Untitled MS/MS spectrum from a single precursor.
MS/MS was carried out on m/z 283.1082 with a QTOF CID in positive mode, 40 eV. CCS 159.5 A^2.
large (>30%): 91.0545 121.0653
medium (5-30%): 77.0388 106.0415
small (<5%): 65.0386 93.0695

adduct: [M+H]+
precursor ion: C16H15N2O3+
formula: C16H14N2O3
groups: methoxy; benzene ring
smiles: COc1cccc(COc2ccccc2-c2nnco2)c1
